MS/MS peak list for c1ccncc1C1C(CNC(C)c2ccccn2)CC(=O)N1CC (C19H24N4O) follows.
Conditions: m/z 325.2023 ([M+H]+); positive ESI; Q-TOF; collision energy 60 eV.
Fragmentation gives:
strong (above 30% of base peak): 89.0375 [C7H5+],106.0659 [C7H8N+],116.0500 [C8H6N+]. medium (5-30%): 78.0342 [C5H4N+],124.0764 [C7H10NO+]. weak (below 5%): 205.0997.
CCS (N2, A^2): 187.3
